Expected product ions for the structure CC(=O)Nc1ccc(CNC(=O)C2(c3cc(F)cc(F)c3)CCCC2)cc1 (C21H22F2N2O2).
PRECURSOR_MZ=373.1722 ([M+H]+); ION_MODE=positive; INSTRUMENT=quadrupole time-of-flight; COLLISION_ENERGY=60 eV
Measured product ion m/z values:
mz_array: [106.066, 127.036, 94.066, 77.040, 79.055]
intensity_array: [100, 8, 4, 3, 2]
